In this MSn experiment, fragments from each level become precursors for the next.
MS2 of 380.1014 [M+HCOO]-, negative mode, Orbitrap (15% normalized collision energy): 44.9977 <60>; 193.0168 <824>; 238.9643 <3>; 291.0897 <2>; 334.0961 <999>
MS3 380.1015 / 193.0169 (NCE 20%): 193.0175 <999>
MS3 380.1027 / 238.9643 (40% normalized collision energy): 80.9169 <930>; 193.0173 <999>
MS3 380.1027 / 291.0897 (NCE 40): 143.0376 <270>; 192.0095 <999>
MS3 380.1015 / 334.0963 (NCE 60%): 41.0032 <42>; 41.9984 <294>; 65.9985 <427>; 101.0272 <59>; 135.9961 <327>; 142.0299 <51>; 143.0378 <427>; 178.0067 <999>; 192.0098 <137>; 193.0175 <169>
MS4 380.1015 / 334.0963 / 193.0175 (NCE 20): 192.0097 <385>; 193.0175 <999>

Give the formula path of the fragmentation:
C17H19ClN3O5-, minus C8H13NO4 gives C9H6ClN2O-
C17H19ClN3O5-, minus C2H3NO3 gives C15H16ClN2O2-
C17H19ClN3O5-, minus CH2O2 gives C16H17ClN3O3-, minus C7H11NO2 gives C9H6ClN2O-
Formula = C16H18ClN3O3
Smiles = O=C(Nc1cc(-c2cccc(Cl)c2)on1)NC1CCC(O)CC1
